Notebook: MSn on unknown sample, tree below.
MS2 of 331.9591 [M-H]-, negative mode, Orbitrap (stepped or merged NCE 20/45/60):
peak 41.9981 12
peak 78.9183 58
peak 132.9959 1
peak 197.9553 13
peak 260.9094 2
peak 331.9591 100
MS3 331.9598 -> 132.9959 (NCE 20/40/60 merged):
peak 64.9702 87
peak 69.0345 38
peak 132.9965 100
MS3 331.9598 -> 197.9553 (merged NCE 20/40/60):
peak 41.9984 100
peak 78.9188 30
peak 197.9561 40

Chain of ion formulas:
C11H11BrNO4S- -(C7H6BrNO)-> C4H5O3S-
C11H11BrNO4S- -(C4H6O3S)-> C7H5BrNO-
1. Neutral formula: C11H12BrNO4S
2. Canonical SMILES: O=C(NS(=O)(=O)C1CCOC1)c1ccc(Br)cc1
